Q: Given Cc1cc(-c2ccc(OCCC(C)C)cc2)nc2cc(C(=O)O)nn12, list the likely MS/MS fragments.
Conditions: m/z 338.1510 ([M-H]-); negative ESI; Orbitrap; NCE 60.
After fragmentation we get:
108.021 999
109.029 172
132.056 718 C7H6N3-
142.040 221 C8H4N3-
144.056 343 C8H6N3-
158.036 167 C8H4N3O-
165.091 412
172.051 736
